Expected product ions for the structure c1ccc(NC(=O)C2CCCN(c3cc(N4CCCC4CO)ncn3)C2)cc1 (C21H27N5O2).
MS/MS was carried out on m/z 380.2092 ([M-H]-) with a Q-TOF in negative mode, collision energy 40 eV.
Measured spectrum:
92.0514:1000
174.0924:406
189.1136:407 "C10H13N4-"
191.0919:89 "C9H11N4O-"
193.1079:101 "C9H13N4O-"
219.1249:526
245.1386:119 "C13H17N4O-"
380.2108:332
Collision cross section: 190.3
